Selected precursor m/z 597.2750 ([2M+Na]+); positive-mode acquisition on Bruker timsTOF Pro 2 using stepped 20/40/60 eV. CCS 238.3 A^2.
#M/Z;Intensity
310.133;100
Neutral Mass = 287.1434
Formula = C16H18FN3O
Precursor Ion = C32H36F2N6NaO2+
Fragments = 310.133 C16H18FN3NaO+
